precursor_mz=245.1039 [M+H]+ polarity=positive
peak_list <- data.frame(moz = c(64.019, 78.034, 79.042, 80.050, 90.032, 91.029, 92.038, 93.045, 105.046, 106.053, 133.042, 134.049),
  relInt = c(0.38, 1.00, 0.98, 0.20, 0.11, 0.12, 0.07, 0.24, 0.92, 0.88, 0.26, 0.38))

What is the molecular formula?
C12H12N4O2
Q: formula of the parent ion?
C12H13N4O2+
Assigned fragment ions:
134.049 C7H6N2O+; 106.053 C6H6N2+; 105.046 C6H5N2+
Predicted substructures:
amide; nitrile; pyridine
Structure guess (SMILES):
Cc1noc2ncc(C(=O)N(C)CCC#N)cc12
Which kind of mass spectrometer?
Bruker timsTOF Pro 2
Which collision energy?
60 eV
Collision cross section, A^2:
156.7
